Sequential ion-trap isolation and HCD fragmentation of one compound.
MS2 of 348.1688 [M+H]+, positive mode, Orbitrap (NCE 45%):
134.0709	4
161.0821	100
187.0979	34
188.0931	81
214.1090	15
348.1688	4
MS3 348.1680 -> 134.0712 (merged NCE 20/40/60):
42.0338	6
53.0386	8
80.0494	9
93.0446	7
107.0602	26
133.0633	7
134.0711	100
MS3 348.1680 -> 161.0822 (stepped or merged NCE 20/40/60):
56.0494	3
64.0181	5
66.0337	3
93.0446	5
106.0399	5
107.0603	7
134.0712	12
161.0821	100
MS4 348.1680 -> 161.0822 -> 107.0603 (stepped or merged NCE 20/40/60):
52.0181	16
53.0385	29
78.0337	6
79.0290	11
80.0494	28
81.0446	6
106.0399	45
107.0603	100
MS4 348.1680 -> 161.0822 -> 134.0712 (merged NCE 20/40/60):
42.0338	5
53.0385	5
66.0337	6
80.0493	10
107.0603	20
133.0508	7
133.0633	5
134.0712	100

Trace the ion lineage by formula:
C17H18N9+ -(C10H10N6)-> C7H8N3+
C17H18N9+ -(C9H9N5)-> C8H9N4+ -(C2H2N2)-> C6H7N2+
C17H18N9+ -(C9H9N5)-> C8H9N4+ -(CHN)-> C7H8N3+
1. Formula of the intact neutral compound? C17H17N9
2. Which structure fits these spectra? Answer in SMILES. c1cnn(-c2cc(N3CCN(c4nccn5nccc45)CC3)ncn2)c1
